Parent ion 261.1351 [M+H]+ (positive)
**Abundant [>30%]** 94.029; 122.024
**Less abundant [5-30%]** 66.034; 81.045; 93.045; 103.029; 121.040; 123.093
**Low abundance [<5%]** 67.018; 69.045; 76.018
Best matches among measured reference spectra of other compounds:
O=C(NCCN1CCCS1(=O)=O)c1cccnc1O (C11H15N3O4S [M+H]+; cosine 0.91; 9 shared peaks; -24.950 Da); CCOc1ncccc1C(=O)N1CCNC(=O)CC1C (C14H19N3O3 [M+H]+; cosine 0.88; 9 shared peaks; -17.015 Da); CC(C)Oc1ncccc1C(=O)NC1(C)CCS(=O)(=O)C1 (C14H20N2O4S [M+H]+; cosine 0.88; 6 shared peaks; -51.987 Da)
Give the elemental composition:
C13H16N4O2
Peak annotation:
123.093 C7H11N2+, 122.024 C6H4NO2+, 121.040 C6H5N2O+, 103.029 C6H3N2+, 94.029 C5H4NO+, 93.045 C5H5N2+, 81.045 C4H5N2+, 66.034 C4H4N+
SMILES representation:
CC(CNC(=O)c1cccnc1O)Cn1cccn1
Instrument:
Bruker timsTOF Pro 2
Energy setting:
60 eV
Collision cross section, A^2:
156.2
